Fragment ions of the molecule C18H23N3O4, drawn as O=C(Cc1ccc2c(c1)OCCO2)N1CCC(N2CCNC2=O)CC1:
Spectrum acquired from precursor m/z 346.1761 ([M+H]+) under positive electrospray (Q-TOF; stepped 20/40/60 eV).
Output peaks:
high [above 30% of base peak]: 346.177, 170.129, 149.060 | mid [5-30%]: 123.044, 84.081 | low [below 5%]: 260.128, 153.103, 125.071, 121.065, 105.034, 77.039
